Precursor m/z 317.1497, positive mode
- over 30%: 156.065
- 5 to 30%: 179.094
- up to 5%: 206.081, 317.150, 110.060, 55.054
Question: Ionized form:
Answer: [M+H]+
Question: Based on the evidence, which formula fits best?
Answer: C17H20N2O4
Question: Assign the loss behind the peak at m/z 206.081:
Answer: C6H9NO
Question: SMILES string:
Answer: c1(CCC)nc(C(=O)N2CC(C)Oc3ccc(OC)cc32)co1
Question: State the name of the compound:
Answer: 6-methoxy-2-methyl-4-(2-propyl-1,3-oxazole-4-carbonyl)-3,4-dihydro-2H-1,4-benzoxazine
Question: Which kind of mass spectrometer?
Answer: Orbitrap ID-X
Question: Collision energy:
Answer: NCE 30
